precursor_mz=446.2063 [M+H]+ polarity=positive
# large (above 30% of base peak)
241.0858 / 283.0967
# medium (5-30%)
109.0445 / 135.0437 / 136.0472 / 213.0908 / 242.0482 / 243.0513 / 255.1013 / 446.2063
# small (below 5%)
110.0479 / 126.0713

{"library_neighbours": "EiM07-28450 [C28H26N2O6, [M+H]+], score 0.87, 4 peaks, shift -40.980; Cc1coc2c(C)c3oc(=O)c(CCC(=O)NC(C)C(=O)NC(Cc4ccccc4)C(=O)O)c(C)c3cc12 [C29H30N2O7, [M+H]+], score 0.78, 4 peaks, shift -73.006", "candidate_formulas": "C18H31N5O6S (-1.1 ppm), C19H32FN5O2S2 (+2.0 ppm), C26H27N3O4 (-2.5 ppm), C18H29ClFN7O3 (-3.2 ppm); 75 CHNOPSFCl formulas within 5 ppm", "formula": "C26H27N3O4", "fragments": "283.0967 C17H15O4+, 255.1013 C16H15O3+, 241.0858 C15H13O3+", "smiles": "O=c1oc2cc3oc(C)c(C)c3cc2c(C)c1CCC(=O)N1CCN(c2ccccn2)CC1", "instrument": "Orbitrap ID-X", "collision_energy": "merged NCE 20/30/60"}
